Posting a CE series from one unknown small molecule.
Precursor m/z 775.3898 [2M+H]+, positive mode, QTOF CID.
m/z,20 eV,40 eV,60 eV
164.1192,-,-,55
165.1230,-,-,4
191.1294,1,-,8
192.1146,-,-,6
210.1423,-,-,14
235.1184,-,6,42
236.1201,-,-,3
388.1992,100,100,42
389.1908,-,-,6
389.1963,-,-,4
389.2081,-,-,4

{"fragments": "235.1184 C11H15N4O2+; 164.1192 C9H14N3+", "formula": "C19H25N5O4", "smiles": "COc1ccc(NC(=O)NC2CCCN(c3cc(C)nn3C)C2=O)cc1OC"}
